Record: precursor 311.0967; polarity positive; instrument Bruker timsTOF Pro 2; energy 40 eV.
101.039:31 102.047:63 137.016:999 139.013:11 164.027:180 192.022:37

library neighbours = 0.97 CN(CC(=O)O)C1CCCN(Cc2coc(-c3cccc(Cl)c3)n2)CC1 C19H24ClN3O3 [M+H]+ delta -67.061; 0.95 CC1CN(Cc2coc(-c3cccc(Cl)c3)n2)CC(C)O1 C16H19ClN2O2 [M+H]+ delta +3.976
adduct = [M+H]+
candidate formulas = C16H14N4OS (+1.9 ppm), C15H16ClFN2O2 (+3.2 ppm), C9H18ClF3N2O4 (-4.2 ppm), C9H19N4O4PS (+9.5 ppm); 60 CHNOPSFCl formulas within 10 ppm
formula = C15H16ClFN2O2
fragments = 164.027 C9H7ClN+; 102.047 C5H7FO+; 101.039 C5H6FO+
smiles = OCC1CC(F)CN1Cc1coc(-c2cccc(Cl)c2)n1
